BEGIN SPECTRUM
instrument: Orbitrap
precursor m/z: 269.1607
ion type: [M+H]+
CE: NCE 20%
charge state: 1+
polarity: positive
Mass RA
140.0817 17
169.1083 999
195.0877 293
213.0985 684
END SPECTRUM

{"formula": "C12H20N4O3", "smiles": "N1(C(=O)OC(C)(C)C)CCCC(c2n[nH]c(=O)[nH]2)C1"}
